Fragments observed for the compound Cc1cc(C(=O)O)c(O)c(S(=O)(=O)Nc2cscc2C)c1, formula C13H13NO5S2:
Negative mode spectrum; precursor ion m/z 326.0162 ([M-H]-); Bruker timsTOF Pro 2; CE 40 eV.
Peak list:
106.0428 (25) [C7H6O-];
122.0371 (100) [C7H6O2-];
150.0323 (52) [C8H6O3-];
166.0268 (5);
282.0275 (6) [C12H12NO3S2-]
